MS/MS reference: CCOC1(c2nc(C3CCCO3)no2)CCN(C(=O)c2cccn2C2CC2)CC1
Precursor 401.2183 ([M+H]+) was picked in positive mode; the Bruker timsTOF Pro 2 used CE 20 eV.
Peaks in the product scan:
low abundance [below 5%]: 355.1780 [C19H23N4O3+]
less abundant [5-30%]: 106.0658 [C7H8N+] 261.1609 [C15H21N2O2+] 331.1772 [C17H23N4O3+]
abundant [above 30% of base peak]: 134.0609 [C8H8NO+] 401.2189 [C21H29N4O4+]
Collision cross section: 188.3
